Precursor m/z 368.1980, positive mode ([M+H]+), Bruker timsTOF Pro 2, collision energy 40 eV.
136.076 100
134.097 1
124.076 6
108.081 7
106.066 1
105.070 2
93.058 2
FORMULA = C21H25N3O3
FRAGMENTS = 136.076 C8H10NO+, 124.076 C7H10NO+, 108.081 C7H10N+
SMILES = Cc1cc(C)c(CNC(=O)C2CC(=O)N(CCc3ccccc3)C2)c(=O)[nH]1
